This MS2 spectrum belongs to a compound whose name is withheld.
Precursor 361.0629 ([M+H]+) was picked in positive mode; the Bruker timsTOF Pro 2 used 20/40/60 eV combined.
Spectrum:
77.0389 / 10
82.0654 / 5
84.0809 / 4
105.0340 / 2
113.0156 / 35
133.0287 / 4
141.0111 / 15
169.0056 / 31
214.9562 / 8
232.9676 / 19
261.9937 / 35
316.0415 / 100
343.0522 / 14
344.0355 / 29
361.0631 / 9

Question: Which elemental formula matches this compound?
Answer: C14H17ClN2O5S
Question: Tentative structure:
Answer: Cc1c(C(=O)O)cc(Cl)cc1S(=O)(=O)N1CCC(C(N)=O)CC1
